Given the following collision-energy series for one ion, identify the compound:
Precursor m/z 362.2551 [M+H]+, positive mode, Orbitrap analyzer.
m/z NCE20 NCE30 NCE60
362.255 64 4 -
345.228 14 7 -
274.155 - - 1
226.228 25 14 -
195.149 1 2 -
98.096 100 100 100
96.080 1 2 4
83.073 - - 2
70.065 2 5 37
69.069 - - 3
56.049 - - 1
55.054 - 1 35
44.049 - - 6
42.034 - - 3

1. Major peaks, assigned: 345.228 C19H29N4O2+; 226.228 C13H28N3+; 98.096 C6H12N+; 70.065 C4H8N+; 55.054 C4H7+
2. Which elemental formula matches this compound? C19H31N5O2
3. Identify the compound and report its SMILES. CN1CCC(N2CCC(CCNC(=O)c3ccc(C(N)=O)[nH]3)CC2)CC1
